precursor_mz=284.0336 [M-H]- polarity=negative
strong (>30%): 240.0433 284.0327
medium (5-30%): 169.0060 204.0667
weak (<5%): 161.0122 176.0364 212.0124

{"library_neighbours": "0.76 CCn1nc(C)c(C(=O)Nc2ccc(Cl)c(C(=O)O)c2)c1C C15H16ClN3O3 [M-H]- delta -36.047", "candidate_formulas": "C12H12ClNO5 (+1.7 ppm), C8H10F3N3O3S (+4.8 ppm), C16H9F2NS (-5.3 ppm), C8H16NO6PS (-9.5 ppm); 45 CHNOPSFCl formulas within 10 ppm", "formula": "C12H12ClNO5", "fragments": "240.0433 C11H11ClNO3-; 204.0667 C11H10NO3-; 169.0060 C8H6ClO2-", "smiles": "CC(NC(=O)c1cc(Cl)c2c(c1)OCCO2)C(=O)O", "instrument": "Bruker timsTOF Pro 2", "collision_energy": "20 eV"}
